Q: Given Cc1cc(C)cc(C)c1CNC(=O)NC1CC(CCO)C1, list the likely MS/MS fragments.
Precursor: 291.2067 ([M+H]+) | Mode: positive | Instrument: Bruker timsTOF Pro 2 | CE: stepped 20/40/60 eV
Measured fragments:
**STRONG (above 30% of base peak)** 133.102
**MEDIUM (5-30%)** 79.055	81.071	91.055	105.071	115.055	116.108	117.071	118.078
**WEAK (below 5%)** 77.040	93.070	103.055	131.086
